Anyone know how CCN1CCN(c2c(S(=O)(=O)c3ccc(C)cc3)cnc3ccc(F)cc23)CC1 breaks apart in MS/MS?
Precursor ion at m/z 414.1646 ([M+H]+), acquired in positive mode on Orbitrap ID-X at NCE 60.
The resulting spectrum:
44.0493:36[C2H6N+] 56.0493:11[C3H6N+] 70.0648:30[C4H8N+] 72.0804:100[C4H10N+] 84.0804:41[C5H10N+] 98.0961:9[C6H12N+] 119.0852:34 146.0398:24[C9H5FN+] 160.0553:6 161.0633:7 175.0665:11[C10H8FN2+] 187.0665:80[C11H8FN2+] 188.0743:20 201.0821:17[C12H10FN2+] 203.0615:14 209.0181:8[C9H6FN2OS+] 244.1244:37[C14H15FN3+] 258.1404:12[C15H17FN3+] 343.0909:27[C18H16FN2O2S+] 383.1099:18[C20H18FN3O2S+]
